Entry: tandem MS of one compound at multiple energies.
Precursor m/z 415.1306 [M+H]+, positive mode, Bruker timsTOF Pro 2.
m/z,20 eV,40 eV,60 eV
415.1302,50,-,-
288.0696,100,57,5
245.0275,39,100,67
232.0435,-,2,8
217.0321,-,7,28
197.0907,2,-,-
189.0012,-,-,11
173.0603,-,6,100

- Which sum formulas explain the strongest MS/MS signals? 288.0696 C15H14NO3S+; 245.0275 C13H9O3S+; 217.0321 C12H9O2S+
- What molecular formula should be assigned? C19H21F3N2O3S
- In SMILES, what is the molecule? CCN(CCNC(=O)c1ccc(-c2ccc3c(c2)OCCO3)s1)CC(F)(F)F
